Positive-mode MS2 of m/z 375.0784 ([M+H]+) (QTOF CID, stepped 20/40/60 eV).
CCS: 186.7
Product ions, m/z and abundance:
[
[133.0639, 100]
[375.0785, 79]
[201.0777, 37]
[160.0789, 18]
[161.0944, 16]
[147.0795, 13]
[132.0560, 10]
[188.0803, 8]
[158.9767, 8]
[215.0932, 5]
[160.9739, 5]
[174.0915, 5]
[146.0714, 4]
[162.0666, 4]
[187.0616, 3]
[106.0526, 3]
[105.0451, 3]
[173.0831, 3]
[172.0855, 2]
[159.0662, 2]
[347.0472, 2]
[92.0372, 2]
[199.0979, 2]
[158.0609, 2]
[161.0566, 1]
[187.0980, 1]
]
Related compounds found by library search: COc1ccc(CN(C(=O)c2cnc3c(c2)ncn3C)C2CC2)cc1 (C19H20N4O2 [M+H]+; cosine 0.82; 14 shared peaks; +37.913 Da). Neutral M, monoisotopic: 374.0701. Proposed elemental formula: C18H16Cl2N4O. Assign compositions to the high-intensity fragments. 201.0777 C10H9N4O+; 158.9767 C7H5Cl2+; 132.0560 C7H6N3+. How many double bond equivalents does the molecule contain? 12. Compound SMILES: Cn1cnc2cc(C(=O)N(Cc3ccc(Cl)c(Cl)c3)C3CC3)cnc21.
